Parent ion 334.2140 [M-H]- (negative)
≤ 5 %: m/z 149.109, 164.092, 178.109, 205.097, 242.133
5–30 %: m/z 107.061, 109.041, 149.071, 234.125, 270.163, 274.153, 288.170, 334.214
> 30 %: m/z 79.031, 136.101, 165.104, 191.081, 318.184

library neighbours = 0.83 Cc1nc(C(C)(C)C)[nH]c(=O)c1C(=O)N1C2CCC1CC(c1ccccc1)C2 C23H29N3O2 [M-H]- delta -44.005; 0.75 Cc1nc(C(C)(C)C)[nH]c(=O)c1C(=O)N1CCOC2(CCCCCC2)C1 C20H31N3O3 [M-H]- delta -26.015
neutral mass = 335.2209
formula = C18H29N3O3
fragments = 318.184 C17H24N3O3-; 165.104 C9H13N2O-; 136.101 C8H12N2-
rdbe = 6
smiles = C(OCC)C1CCCN(C(=O)c2c(C)nc(C(C)(C)C)[nH]c2=O)C1
instrument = Bruker timsTOF Pro 2
collision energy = 60 eV
ccs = 187.8
